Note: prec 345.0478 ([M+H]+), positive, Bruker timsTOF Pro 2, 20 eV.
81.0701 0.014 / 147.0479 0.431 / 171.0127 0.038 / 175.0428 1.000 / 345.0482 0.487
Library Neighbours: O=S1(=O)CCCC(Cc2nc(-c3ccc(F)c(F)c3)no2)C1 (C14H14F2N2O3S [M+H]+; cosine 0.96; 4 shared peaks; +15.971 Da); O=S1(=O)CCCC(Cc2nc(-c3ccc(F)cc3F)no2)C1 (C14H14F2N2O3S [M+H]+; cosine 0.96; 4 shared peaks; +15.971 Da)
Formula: C14H14ClFN2O3S
Groups: sulfone, benzene ring, aryl fluoride, aryl chloride
Smiles: O=S1(=O)CCCC(Cc2nc(-c3ccc(Cl)cc3F)no2)C1
